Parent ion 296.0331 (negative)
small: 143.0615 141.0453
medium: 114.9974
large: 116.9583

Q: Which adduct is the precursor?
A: [M-H]-
Q: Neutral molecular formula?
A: C12H12FN3OS2
Q: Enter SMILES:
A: O=C(CSc1nncs1)NCCc1ccccc1F
Q: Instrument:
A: Bruker timsTOF Pro 2
Q: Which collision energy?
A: 40 eV
Q: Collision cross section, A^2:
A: 161.7
